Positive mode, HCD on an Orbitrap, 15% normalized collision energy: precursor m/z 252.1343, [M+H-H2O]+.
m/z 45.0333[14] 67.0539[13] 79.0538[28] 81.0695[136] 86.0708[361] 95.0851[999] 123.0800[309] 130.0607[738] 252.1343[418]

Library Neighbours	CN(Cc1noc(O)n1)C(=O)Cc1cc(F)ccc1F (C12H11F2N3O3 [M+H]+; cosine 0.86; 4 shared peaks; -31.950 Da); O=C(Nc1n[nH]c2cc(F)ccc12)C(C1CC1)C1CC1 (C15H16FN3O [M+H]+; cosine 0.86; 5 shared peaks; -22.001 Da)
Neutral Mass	269.1376
Candidate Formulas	C12H19N3O4 (+0.1 ppm), C7H20ClN7O2 (+3.3 ppm), C13H15N7 (-4.8 ppm); 6 CHNOPSFCl formulas within 5 ppm
Formula	C12H19N3O4
Smiles	O=C(CC1(O)CCCCC1)NCCc1nc(=O)o[nH]1
Name	2-(1-hydroxycyclohexyl)-N-[2-(5-oxo-2,5-dihydro-1,2,4-oxadiazol-3-yl)ethyl]acetamide
